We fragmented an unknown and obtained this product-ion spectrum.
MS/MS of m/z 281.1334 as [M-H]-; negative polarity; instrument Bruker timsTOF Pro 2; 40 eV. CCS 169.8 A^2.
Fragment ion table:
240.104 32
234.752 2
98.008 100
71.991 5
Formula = C14H22N2O2S
Smiles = Cc1nscc1C(=O)NCC1CCOC1C(C)(C)C
